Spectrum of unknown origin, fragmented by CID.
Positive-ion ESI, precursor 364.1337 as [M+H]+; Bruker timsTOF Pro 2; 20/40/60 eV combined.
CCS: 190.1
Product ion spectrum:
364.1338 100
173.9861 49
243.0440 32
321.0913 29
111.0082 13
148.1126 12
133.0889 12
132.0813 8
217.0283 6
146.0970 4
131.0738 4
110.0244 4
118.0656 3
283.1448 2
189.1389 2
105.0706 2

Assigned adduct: [M+H]+. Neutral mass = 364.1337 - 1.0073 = 363.1264 Da.
Tolerance 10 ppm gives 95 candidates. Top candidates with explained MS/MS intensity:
C14H22FN3O5S 0.0 ppm, 100%
C17H19ClFN5O +0.6 ppm, 100%
C12H16F3N7O3 -0.7 ppm, 99%
C16H19FN5O2P +1.1 ppm, 100%
C17H21N3O4S +3.2 ppm, 100%
Rather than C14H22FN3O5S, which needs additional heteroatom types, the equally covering C17H21N3O4S is selected (+3.2 ppm, RDBE 9).
Taking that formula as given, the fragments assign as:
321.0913 C15H17N2O4S+, loss of C2H5N
173.9861 C5H4NO4S+, loss of C12H18N2
148.1126 C10H14N+, loss of C7H8N2O4S
146.0970 C10H12N+, loss of C7H10N2O4S
133.0889 C9H11N+, loss of C8H11N2O4S
132.0813 C9H10N+, loss of C8H12N2O4S
131.0738 C9H9N+, loss of C8H13N2O4S
110.0244 C5H4NO2+, loss of C12H18N2O2S
Structural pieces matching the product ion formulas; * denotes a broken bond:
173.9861 *C(=O)c1ccc(S(N)(=O)=O)o1
Answer: C17H21N3O4S, Cc1cccc(N2CCN(C(=O)c3ccc(S(N)(=O)=O)o3)CC2)c1C
